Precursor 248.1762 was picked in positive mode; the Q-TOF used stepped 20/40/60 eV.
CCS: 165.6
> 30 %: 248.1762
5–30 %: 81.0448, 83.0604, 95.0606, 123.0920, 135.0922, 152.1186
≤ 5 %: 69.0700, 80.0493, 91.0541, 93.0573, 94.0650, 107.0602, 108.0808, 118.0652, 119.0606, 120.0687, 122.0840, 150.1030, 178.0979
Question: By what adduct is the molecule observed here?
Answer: [M+H]+
Question: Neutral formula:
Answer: C14H21N3O
Question: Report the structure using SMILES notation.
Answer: CC(C(=O)N1Cc2cn[nH]c2C(C)(C)C1)C1CC1
